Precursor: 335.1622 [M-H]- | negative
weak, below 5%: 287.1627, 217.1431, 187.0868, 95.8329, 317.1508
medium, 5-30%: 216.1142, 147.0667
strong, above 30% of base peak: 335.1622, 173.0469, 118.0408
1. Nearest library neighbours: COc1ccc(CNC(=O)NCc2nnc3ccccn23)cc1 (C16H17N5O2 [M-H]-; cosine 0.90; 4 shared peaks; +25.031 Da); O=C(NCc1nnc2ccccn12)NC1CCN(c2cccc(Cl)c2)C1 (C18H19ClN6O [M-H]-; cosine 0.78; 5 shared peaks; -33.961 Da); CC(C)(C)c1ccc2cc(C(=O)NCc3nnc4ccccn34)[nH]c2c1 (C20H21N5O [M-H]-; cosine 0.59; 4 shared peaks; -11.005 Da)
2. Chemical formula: C18H20N6O
3. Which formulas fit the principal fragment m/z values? 216.1142 C12H14N3O-, 173.0469 C8H5N4O-, 118.0408 C6H4N3-
4. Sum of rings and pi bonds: 12
5. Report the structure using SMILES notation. O=C(NCc1nnc2ccccn12)NC1CCN(c2ccccc2)C1
6. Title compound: 1-(1-phenylpyrrolidin-3-yl)-3-({[1,2,4]triazolo[4,3-a]pyridin-3-yl}methyl)urea
7. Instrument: Bruker timsTOF Pro 2
8. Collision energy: 20 eV
9. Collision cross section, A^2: 184.6
